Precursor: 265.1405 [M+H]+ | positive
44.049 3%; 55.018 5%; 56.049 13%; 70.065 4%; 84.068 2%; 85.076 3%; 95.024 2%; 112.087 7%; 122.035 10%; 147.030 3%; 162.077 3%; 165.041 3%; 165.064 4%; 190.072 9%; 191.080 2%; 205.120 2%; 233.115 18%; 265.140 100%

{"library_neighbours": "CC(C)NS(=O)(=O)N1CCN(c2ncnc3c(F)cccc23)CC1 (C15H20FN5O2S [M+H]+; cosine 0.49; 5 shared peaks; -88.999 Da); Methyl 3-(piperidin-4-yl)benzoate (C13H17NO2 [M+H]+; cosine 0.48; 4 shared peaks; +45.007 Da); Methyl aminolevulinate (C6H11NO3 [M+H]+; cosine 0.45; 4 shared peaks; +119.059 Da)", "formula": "C11H16N6O2", "fragments": "233.115 C10H13N6O+, 190.072 C8H8N5O+, 56.049 C3H6N+", "smiles": "COCc1cc(=O)n2[nH]c(N3CCNCC3)nc2n1", "instrument": "Orbitrap ID-X, MSn scans merged into one pseudo-MS2", "collision_energy": "stepped or merged NCE 20/40/45/60"}
